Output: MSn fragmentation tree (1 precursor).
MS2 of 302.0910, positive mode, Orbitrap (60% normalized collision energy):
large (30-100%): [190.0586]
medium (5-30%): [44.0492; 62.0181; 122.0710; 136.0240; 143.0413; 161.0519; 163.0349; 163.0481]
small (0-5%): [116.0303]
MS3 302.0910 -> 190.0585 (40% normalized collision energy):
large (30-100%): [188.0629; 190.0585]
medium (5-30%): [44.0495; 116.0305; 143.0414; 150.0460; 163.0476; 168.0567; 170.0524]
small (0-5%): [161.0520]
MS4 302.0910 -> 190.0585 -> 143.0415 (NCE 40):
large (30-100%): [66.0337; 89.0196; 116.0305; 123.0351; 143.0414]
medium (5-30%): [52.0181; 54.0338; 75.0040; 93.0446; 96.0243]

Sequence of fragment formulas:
C13H12F4N3O+ -(C6H5FO)-> C7H7F3N3+ -(CH2FN)-> C6H5F2N2+
ADDUCT	[M+H]+
FORMULA	C13H11F4N3O
SMILES	Fc1ccc(OCCNc2cc(C(F)(F)F)ncn2)cc1
